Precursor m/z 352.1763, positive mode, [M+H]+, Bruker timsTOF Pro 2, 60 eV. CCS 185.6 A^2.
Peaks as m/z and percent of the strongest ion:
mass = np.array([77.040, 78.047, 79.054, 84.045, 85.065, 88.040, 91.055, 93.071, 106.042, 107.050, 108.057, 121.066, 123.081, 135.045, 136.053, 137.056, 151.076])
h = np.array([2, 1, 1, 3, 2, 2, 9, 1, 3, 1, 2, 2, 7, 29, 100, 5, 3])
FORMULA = C18H25NO6
PRECURSOR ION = C18H26NO6+
FRAGMENTS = 136.053 C8H8O2+, 135.045 C8H7O2+, 123.081 C8H11O+, 91.055 C7H7+
SMILES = COc1cc(C)ccc1OCCC(=O)N(CC(=O)O)C1CCOCC1
